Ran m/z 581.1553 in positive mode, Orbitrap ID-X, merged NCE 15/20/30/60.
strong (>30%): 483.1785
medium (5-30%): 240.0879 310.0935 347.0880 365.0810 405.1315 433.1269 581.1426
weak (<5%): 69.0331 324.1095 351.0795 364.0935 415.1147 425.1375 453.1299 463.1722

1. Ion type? [M+H]+
2. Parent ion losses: H3O4P (phosphoric acid) to 483.1785
3. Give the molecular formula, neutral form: C23H26FN6O9P
4. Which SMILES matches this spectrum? COc1cc(Nc2ncc(F)c(Nc3ccc4c(n3)N(COP(=O)(O)O)C(=O)C(C)(C)O4)n2)cc(OC)c1OC
5. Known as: Fostamatinib
